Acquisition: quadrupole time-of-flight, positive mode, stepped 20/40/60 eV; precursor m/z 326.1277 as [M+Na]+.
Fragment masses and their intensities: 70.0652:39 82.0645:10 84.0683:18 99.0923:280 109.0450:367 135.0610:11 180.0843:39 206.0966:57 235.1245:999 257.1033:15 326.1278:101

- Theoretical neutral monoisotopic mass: 303.1383
- Precursor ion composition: C16H18FN3NaO2+
- Peak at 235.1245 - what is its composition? C13H16FN2O+
- Product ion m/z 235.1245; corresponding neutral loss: C3H2NNaO
- Any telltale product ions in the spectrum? 109.0450 = fluorobenzyl
- Which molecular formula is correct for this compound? C16H18FN3O2
- Which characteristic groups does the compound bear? amide, tertiary amine, benzene ring, piperazine, aryl fluoride
- What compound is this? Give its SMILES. O=C(Cc1ccccc1F)N1CCN(Cc2ccon2)CC1
